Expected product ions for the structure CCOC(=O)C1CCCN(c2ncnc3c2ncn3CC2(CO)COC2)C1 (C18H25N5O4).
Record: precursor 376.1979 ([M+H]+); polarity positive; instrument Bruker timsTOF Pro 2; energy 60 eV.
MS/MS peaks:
|MZ|Abund (%)|label|
|:-:|:-:|:-:|
|137.046|7||
|148.064|5|C6H6N5+|
|174.078|7|C8H8N5+|
|188.093|3|C9H10N5+|
|200.094|3|C10H10N5+|
|202.110|15|C10H12N5+|
|210.088|3||
|214.110|5|C11H12N5+|
|215.117|3||
|216.125|4|C11H14N5+|
|218.107|5||
|226.110|3|C12H12N5+|
|230.104|5|C11H12N5O+|
|244.120|10|C12H14N5O+|
|248.116|15|C11H14N5O2+|
|260.115|3|C12H14N5O2+|
|272.151|36|C14H18N5O+|
|300.147|38|C15H18N5O2+|
|316.142|5|C15H18N5O3+|
|348.168|100|C16H22N5O4+|
Collision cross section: 188.6
